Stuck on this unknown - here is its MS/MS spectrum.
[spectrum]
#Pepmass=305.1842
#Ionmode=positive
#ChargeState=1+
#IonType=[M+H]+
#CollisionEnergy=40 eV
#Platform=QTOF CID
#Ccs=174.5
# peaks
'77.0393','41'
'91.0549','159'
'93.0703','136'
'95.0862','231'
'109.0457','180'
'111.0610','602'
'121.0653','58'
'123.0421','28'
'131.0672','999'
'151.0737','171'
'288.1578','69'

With [M+H]+ as the ion type, we get M = 305.1842 - 1.0073 = 304.1769.
Against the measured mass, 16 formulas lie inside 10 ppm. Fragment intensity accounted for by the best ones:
C17H27ClF2 0.0 ppm, 74%
C10H21FN8O2 -0.7 ppm, 44%
C15H23F3N2O +2.2 ppm, 92%
C15H26F2N2S -5.1 ppm, 80%
C18H22F2N2 +6.0 ppm, 80%
No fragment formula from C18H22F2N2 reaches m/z 151.0737, yet C15H23F3N2O explains it as C7H10F3+.
Formula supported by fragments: C15H23F3N2O, +2.2 ppm, RDBE 4.
So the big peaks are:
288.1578 C15H21F3NO+, loss of ammonia (H3N)
151.0737 C7H10F3+, loss of C8H14N2O
131.0672 C7H9F2+, loss of C8H15FN2O
121.0653 C8H9O+, loss of C7H15F3N2
111.0610 C7H8F+, loss of C8H16F2N2O
95.0862 C7H11+, loss of C8H13F3N2O
93.0703 C7H9+, loss of C8H15F3N2O
Explained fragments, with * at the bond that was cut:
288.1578 *C1CC2CC(C(=O)NCC3(C(F)(F)F)CCCC3)CC12
151.0737 *CC1(C(F)(F)F)CCCC1
121.0653 *C(=O)C1CC2CC(*)C2C1
95.0862 *C1CC2CC(*)C2C1
The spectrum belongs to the C15H23F3N2O compound NC1CC2CC(C(=O)NCC3(C(F)(F)F)CCCC3)CC12.
